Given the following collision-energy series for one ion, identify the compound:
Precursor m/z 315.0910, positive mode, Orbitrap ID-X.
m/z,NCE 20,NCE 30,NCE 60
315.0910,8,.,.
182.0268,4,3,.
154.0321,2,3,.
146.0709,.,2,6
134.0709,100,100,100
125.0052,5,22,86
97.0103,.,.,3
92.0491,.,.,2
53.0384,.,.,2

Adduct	[M+H]+
Fragments	134.0709 C7H8N3+; 125.0052 C6H5OS+
Formula	C15H14N4O2S
Name	N-(1H-1,3-BENZODIAZOL-2-YL)-2-[(3-METHYLTHIOPHEN-2-YL)FORMAMIDO]ACETAMIDE
Smiles	Cc1ccsc1C(=O)NCC(=O)Nc1nc2ccccc2[nH]1
